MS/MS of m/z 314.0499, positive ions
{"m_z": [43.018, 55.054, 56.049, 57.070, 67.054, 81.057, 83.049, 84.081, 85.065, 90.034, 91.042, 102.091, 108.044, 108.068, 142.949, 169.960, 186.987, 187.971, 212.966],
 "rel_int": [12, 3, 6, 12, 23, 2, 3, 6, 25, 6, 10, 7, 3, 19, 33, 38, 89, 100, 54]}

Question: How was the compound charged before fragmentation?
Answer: [M+H]+
Question: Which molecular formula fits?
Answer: C12H16BrN3O2
Question: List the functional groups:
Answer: urea; pyridine; aryl bromide
Question: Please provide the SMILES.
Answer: Cc1nc(NC(=O)NCC2CCCO2)ccc1Br
Question: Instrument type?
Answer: Orbitrap ID-X
Question: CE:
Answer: 60% (normalized)
